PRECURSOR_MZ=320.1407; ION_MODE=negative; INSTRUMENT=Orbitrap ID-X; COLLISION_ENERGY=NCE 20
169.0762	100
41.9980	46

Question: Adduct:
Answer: [M-H]-
Question: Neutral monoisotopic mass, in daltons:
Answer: 321.1477
Question: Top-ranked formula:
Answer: C19H19N3O2
Question: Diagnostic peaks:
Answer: 41.9980 = cyanate
Question: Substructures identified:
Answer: carbamate, benzene ring, imidazole
Question: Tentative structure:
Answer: N(C(=O)OCc1ccccc1)C(C)c1ncc(-c2ccccc2)[nH]1
